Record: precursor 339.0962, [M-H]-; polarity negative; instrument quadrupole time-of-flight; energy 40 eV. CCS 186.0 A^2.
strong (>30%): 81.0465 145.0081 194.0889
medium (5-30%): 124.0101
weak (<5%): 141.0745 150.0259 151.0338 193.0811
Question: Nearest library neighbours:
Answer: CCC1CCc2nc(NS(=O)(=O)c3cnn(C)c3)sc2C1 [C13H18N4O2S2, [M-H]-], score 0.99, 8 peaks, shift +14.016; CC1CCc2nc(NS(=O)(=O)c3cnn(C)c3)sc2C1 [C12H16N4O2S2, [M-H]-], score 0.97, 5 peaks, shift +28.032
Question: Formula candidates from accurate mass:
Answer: C12H21ClN2O7 (-0.7 ppm), C14H20N4O2S2 (+2.1 ppm), C16H18F2N2O2S (-6.6 ppm); 89 CHNOPSFCl formulas within 10 ppm
Question: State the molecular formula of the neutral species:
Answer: C14H20N4O2S2
Question: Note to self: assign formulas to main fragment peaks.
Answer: 194.0889 C10H14N2S-; 150.0259 C7H6N2S-; 145.0081 C4H5N2O2S-; 124.0101 C5H4N2S-; 81.0465 C4H5N2-
Question: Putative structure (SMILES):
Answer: CCCC1CCc2nc(NS(=O)(=O)c3cnn(C)c3)sc2C1
Question: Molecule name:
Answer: 1-methyl-N-(6-propyl-4,5,6,7-tetrahydro-1,3-benzothiazol-2-yl)-1H-pyrazole-4-sulfonamide
